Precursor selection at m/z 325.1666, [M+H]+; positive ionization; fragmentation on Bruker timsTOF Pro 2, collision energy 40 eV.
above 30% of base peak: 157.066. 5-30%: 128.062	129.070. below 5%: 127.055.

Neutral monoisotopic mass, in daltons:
324.1586
So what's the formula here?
C18H20N4O2
In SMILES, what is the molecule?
O=C(c1ccc2c(c1)CCC=C2)N1CCCCC1c1nc(=O)[nH][nH]1
